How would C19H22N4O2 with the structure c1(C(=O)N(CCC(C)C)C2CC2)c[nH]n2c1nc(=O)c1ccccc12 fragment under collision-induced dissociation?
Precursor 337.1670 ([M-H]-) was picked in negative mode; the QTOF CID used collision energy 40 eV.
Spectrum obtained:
337.166:34[C19H21N4O2-] 309.136:5[C17H17N4O2-] 267.089:6[C14H11N4O2-] 265.073:4[C14H9N4O2-] 253.135:4 253.074:9[C13H9N4O2-] 239.058:17[C12H7N4O2-] 237.042:39[C12H5N4O2-] 224.083:19 224.046:4[C12H6N3O2-] 210.031:34[C11H4N3O2-] 209.047:3[C11H5N4O-] 205.110:57 197.072:6 196.051:7[C11H6N3O-] 185.036:4 183.044:100 169.041:5[C10H5N2O-] 155.050:3 143.051:3
